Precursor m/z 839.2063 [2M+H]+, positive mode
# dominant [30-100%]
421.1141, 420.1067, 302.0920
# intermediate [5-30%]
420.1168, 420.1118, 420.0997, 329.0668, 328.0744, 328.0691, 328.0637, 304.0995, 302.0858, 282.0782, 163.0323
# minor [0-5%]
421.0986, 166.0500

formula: C19H13F4N5O2
fragments: 304.0995 C17H11FN5+
smiles: FC(F)(F)C1(c2nc(-c3cccc(F)c3)no2)CCN(C(=O)c2ccc(C#N)[nH]2)C1
instrument: Bruker timsTOF Pro 2
collision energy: 40 eV
ccs: 254.2
